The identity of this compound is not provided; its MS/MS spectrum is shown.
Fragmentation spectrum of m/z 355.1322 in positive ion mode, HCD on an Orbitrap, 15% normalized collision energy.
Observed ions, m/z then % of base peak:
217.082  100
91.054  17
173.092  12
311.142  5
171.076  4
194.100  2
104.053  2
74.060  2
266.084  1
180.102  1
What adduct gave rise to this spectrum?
[M+H]+
Which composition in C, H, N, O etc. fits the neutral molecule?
C16H22N2O5S
Proposed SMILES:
CSCCC(NC(=O)OCc1ccccc1)C(=O)NC(C)C(=O)O
